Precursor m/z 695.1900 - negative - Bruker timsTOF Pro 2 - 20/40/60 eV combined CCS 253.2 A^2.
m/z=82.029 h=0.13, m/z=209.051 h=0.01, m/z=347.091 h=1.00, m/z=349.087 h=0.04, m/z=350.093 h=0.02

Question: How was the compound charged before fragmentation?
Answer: [2M-H]-
Question: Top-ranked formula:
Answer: C16H17ClN4O3
Question: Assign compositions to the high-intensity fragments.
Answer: 347.091 C16H16ClN4O3-; 82.029 C4H4NO-
Question: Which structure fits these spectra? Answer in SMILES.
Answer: C(=O)(NCc1cc(C)on1)NC1CCN(c2cccc(Cl)c2)C1=O
